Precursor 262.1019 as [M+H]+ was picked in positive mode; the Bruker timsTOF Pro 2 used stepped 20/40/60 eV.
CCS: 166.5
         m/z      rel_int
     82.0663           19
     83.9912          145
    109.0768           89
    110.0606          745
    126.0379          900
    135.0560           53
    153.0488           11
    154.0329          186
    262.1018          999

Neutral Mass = 261.0936
Candidate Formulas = C10H13F6N (-2.3 ppm), C11H20NO2PS (-2.3 ppm), C13H15N3OS (+4.0 ppm), C12H17ClFNO2 (+5.5 ppm); 23 CHNOPSFCl formulas within 10 ppm
Formula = C13H15N3OS
Fragments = 154.0329 C7H8NOS+, 135.0560 C7H7N2O+, 126.0379 C6H8NS+, 109.0768 C6H9N2+, 83.9912 C3H2NS+
Rdbe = 8
Groups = amide; pyridine; thiazole
Smiles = c1(C(=O)Nc2ccnc(C)c2)cnc(CCC)s1
